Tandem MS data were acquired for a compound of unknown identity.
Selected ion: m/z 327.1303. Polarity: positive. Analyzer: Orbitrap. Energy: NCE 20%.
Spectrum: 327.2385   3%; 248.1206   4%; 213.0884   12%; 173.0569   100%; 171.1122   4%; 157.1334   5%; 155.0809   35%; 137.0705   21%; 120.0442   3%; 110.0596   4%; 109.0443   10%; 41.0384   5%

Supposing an [M+H]+ ion, M works out to 327.1303 - 1.0073 = 326.1230 Da.
Candidates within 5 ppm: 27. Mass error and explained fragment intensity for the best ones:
C9H14F4N8O +1.1 ppm, 77%
C14H14N8O2 -2.9 ppm, 91%
C16H17F3N2O2 -3.6 ppm, 100%
C11H23N2O7P -3.9 ppm, 81%
C11H23FN4O2S2 -5.0 ppm, 81%
C16H17F3N2O2 was retained as the molecular formula: -3.6 ppm, RDBE 8, best fragment agreement.
Fragment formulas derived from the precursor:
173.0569 C9H8F3+, loss of C7H10N2O2
155.0809 C7H11N2O2+, loss of C9H7F3
137.0705 C7H9N2O+, loss of C9H9F3O
110.0596 C6H8NO+, loss of C10H10F3NO
41.0384 C3H5+, loss of C13H13F3N2O2
Verdict: C1C(C2CC2)=NOC1C(=O)NC(CC(F)(F)F)c1ccccc1 (formula C16H17F3N2O2).
